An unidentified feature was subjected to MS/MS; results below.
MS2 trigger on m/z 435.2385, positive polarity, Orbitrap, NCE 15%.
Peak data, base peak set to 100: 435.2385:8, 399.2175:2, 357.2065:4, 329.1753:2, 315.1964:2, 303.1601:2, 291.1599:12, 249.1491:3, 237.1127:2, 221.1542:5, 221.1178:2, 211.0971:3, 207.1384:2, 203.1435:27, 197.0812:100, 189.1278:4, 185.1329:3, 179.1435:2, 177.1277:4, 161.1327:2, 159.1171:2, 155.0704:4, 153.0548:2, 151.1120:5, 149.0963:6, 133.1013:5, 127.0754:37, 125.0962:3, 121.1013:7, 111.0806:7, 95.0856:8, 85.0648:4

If [M+H]+ is correct, the neutral compound is 435.2385 - 1.0073 = 434.2312 Da.
53 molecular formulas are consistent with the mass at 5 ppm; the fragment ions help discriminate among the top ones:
C17H34N6O5S +0.2 ppm, 95%
C24H34O7 +1.8 ppm, 99%
C22H36F2O4S +2.3 ppm, 92%
Top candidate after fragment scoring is C24H34O7 at +1.8 ppm with RDBE 8.
Fragment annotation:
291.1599 C17H23O4+, loss of C7H12O3
221.1542 C14H21O2+, loss of C10H14O5
203.1435 C14H19O+, loss of C10H16O6
197.0812 C10H13O4+, loss of C14H22O3
149.0963 C10H13O+, loss of C14H22O6
127.0754 C7H11O2+, loss of C17H24O5
121.1013 C9H13+, loss of C15H22O7
111.0806 C7H11O+, loss of C17H24O6
95.0856 C7H11+, loss of C17H24O7
Result: Verrucosidinol | C24H34O7 | COc1c(C)c(C(C)(O)C(O)C(C)=CC(C)=CC2(C)OC(C)C3(C)OC23)oc(=O)c1C
What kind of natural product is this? Polyketides; Linear polyketides
